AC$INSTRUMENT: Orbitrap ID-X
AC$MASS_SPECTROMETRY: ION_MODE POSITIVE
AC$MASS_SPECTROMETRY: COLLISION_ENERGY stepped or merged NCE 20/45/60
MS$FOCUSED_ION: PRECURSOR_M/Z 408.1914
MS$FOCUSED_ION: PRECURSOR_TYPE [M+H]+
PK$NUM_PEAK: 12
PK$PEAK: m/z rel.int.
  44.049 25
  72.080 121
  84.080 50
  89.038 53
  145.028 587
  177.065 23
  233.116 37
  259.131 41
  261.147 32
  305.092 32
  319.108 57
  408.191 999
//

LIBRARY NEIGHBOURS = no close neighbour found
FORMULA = C23H25N3O4
PRECURSOR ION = C23H26N3O4+
FRAGMENTS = 319.108 C19H15N2O3+; 145.028 C9H5O2+; 72.080 C4H10N+
SMILES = c12ccccc1oc(C(=O)Nc1cc(C(=O)OC)ccc1N1CCN(CC)CC1)c2
NAME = methyl 3-[(1-benzofuran-2-ylcarbonyl)amino]-4-(4-ethylpiperazin-1-yl)benzoate
